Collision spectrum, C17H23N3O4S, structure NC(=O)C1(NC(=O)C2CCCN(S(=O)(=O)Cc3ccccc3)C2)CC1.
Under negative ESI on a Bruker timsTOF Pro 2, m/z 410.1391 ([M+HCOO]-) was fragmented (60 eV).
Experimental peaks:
78.974:78 99.057:78 111.020:100 126.045:61 127.087:49 138.094:64 155.016:20 170.028:23
